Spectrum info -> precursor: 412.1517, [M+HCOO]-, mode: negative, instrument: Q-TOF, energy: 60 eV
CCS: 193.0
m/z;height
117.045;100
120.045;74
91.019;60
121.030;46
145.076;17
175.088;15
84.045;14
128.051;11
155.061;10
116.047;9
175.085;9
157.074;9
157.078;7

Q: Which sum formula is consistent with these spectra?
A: C20H21N3O4
Q: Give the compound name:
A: N-[(1,3-dioxaindan-5-yl)methyl]-2-{[2-(2-oxopyrrolidin-1-yl)phenyl]amino}acetamide
Q: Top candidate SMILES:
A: O=C(CNc1ccccc1N1CCCC1=O)NCc1ccc2c(c1)OCO2
